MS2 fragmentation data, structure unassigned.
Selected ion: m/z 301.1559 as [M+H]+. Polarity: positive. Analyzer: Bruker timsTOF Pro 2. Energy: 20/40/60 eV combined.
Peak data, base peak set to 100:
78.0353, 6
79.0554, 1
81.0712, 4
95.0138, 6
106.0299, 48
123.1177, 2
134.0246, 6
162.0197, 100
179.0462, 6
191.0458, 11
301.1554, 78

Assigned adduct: [M+H]+. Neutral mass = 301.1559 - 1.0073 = 300.1486 Da.
Against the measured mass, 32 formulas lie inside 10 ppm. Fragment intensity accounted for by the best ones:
C10H20N8OS +1.8 ppm, 100%
C17H20N2O3 +4.1 ppm, 100%
C12H21ClN6O +7.0 ppm, 100%
Coverage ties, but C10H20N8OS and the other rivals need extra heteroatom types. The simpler C17H20N2O3 is right (+4.1 ppm; RDBE 9).
Consistent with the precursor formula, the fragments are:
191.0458 C9H7N2O3+, loss of C8H14
179.0462 C8H7N2O3+, loss of C9H14
162.0197 C8H4NO3+, loss of C9H17N
134.0246 C7H4NO2+, loss of C10H17NO
106.0299 C6H4NO+, loss of C11H17NO2
81.0712 C6H9+, loss of C11H12N2O3
78.0353 C5H4N+, loss of C12H17NO3
Portions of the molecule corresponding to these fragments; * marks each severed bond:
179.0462 *N(*)C(=O)c1ncoc1-c1ccco1
162.0197 *C(=O)c1ncoc1-c1ccco1
134.0246 *c1ncoc1-c1ccco1
81.0712 *C(C)C1(*)CCC1
It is 6-[5-(furan-2-yl)-1,3-oxazole-4-carbonyl]-9-methyl-6-azaspiro[3.5]nonane, C17H20N2O3; SMILES string CC1CCN(C(=O)c2ncoc2-c2ccco2)CC12CCC2.
